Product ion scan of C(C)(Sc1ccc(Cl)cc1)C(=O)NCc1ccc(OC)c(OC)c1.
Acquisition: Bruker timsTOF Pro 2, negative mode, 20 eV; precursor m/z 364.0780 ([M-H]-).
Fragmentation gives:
142.9729 100 C6H4ClS- | 364.0789 32 C18H19ClNO3S- | 330.0910 19 | 171.0033 11 C8H8ClS- | 155.9808 5 C7H5ClS-
CCS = 185.3
